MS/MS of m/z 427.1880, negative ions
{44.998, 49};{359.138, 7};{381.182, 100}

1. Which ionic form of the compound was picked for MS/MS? [M+HCOO]-
2. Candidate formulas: C22H26N2O4 (+1.4 ppm), C20H28F2N2OS (+2.0 ppm), C19H33ClF2OS (-2.8 ppm), C18H30F3O3P (+3.5 ppm); 33 CHNOPSFCl formulas within 5 ppm
3. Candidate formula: C22H26N2O4
4. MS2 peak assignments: 381.182 C22H25N2O4-
5. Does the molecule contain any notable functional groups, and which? amide, lactam, methoxy, benzene ring
6. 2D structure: CCOc1ccc(CC(=O)Nc2ccc(N3CCCCC3=O)c(OC)c2)cc1
7. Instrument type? Orbitrap ID-X
8. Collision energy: NCE 20
